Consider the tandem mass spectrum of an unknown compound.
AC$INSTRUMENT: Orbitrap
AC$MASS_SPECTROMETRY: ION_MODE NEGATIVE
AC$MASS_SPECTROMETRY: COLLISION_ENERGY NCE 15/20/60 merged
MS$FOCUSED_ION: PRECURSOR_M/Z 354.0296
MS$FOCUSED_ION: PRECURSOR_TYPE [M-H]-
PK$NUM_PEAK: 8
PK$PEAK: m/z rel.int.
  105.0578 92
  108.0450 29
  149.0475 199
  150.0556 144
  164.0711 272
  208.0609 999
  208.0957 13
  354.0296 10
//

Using [M-H]-, the arithmetic 354.0296 + 1.0073 gives 355.0369 Da for M.
Considering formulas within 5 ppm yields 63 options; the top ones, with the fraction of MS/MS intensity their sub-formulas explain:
C10H16Cl2N5O3P +0.3 ppm, 100%
C9H12Cl2FN7O3 +1.7 ppm, 100%
C16H15Cl2NO4 -2.6 ppm, 99%
Coverage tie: C16H15Cl2NO4 and C10H16Cl2N5O3P. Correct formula C16H15Cl2NO4, mass error -2.6 ppm, RDBE 9.
Here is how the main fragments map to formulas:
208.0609 C10H10NO4-, loss of C6H4Cl2
164.0711 C9H10NO2-, loss of C7H4Cl2O2
150.0556 C8H8NO2-, loss of C8H6Cl2O2
149.0475 C8H7NO2-, loss of C8H7Cl2O2
105.0578 C7H7N-, loss of C9H7Cl2O4
Fragment-to-structure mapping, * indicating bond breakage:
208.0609 *C1C(C(=O)O)=C(C)NC(C)=C1C(=O)OC
164.0711 *C1=C(C)NC(C)=C(C(=O)OC)C1*
150.0556 *C1=C(C)NC(C)=C(C(=O)O)C1*
149.0475 *C1=C(C)NC(C)=C(C(=O)O)C1*
The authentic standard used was 4-(2,3-Dichlorophenyl)-5-(methoxycarbonyl)-2,6-dimethyl-1,4-dihydropyridine-3-carboxylic acid, C16H15Cl2NO4, SMILES C1(C)=C(C(=O)OC)C(c2cccc(Cl)c2Cl)C(C(=O)O)=C(C)N1.
